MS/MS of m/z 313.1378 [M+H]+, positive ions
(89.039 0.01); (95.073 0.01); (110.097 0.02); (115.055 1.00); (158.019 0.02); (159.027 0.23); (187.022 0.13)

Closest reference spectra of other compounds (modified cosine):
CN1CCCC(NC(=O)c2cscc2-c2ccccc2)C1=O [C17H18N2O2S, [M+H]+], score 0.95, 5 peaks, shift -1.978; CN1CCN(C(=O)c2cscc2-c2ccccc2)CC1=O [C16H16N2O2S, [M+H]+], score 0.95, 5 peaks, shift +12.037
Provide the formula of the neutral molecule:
C18H20N2OS
Best-matching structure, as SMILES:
c1ccccc1-c1cscc1C(=O)NC1CCN(C2CC2)C1
Chemical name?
N-(1-cyclopropylpyrrolidin-3-yl)-4-phenylthiophene-3-carboxamide
Instrument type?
Bruker timsTOF Pro 2
Collision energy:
60 eV
Collision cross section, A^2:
175.0
